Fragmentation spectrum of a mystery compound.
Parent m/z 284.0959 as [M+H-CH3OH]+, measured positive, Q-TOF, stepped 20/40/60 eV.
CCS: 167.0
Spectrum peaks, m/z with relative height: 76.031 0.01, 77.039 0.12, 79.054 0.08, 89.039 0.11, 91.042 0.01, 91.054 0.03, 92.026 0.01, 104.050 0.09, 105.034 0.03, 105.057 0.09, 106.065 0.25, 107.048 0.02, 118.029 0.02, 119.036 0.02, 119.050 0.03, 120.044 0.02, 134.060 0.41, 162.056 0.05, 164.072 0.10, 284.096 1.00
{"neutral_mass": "315.1140", "fragments": "164.072 C9H10NO2+; 134.060 C8H8NO+; 106.065 C7H8N+; 89.039 C7H5+; 77.039 C6H5+", "formula": "C14H21NO5S", "groups": "ester, methoxy, sulfonamide, benzene ring", "smiles": "CCCCS(=O)(=O)NCc1ccc(OC)c(C(=O)OC)c1"}
